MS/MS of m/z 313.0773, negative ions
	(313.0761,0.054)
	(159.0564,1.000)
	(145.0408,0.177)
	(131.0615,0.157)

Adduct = [M-H]-
Candidate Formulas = C23H10N2 (+0.6 ppm), C12H15FN4O3S (-1.0 ppm), C15H14N4O2S (+2.6 ppm), C17H12F2N2O2 (-6.7 ppm); 65 CHNOPSFCl formulas within 10 ppm
Formula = C15H14N4O2S
Smiles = Cc1csc(CNC(=O)Cn2c(=O)cnc3ccccc32)n1
Instrument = Bruker timsTOF Pro 2
Collision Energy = 20 eV
Ccs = 172.9
